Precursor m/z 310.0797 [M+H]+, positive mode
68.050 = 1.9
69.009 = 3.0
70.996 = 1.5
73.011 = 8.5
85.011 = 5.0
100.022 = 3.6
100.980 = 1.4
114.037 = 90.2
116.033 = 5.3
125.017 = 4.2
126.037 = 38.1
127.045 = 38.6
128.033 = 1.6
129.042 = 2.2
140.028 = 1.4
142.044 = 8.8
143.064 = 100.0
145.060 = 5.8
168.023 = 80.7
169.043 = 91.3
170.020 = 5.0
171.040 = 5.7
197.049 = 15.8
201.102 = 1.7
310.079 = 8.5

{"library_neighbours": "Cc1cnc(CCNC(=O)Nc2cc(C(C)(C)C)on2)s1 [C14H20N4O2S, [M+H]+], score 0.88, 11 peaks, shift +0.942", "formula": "C12H15N5OS2", "precursor_ion": "C12H16N5OS2+", "fragments": "197.049 C7H9N4OS+, 169.043 C7H9N2OS+, 168.023 C6H6N3OS+, 143.064 C6H11N2S+, 142.044 C5H8N3S+, 127.045 C6H9NS+, 126.037 C6H8NS+, 114.037 C5H8NS+", "name": "1-(5-cyclopropyl-1,3,4-thiadiazol-2-yl)-3-[(2,4-dimethyl-1,3-thiazol-5-yl)methyl]urea", "smiles": "Cc1nc(C)c(CNC(=O)Nc2nnc(C3CC3)s2)s1", "instrument": "Bruker timsTOF Pro 2", "collision_energy": "stepped 20/40/60 eV", "ccs": "176.6"}
